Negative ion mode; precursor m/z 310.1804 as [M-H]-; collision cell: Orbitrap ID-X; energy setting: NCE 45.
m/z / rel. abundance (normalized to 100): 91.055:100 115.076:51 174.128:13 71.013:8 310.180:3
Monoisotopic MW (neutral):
311.1885
Anyone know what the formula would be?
C20H25NO2
Which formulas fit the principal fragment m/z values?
174.128 C12H16N-, 115.076 C6H11O2-, 91.055 C7H7-, 71.013 C3H3O2-
Suggested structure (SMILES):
CC(C)CC(C(=O)O)N(Cc1ccccc1)Cc1ccccc1
Identified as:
N,N-dibenzylleucine
